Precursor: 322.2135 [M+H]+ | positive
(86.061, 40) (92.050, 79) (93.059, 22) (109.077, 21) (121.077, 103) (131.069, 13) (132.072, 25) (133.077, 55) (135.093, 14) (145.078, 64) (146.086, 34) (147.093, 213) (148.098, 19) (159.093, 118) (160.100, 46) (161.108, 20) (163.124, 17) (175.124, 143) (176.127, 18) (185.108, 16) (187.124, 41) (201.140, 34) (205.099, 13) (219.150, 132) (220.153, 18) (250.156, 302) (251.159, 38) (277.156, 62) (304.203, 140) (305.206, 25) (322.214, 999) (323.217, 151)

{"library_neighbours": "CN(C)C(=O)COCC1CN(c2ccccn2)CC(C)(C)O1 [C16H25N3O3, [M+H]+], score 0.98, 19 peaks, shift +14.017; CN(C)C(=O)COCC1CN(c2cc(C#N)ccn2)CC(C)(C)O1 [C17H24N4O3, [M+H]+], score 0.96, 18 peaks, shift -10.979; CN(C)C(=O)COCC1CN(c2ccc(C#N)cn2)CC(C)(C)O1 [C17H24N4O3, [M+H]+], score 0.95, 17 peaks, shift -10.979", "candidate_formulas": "C16H32ClNO3 (-2.6 ppm), C17H27N3O3 (+3.1 ppm), C15H29F2N3S (+3.7 ppm); 15 CHNOPSFCl formulas within 10 ppm", "formula": "C17H27N3O3", "smiles": "N(C)(C)C(=O)COCC1CN(c2cc(C)ccn2)CC(C)(C)O1", "instrument": "Bruker timsTOF Pro 2", "collision_energy": "20/40/60 eV combined", "ccs": "175.4"}
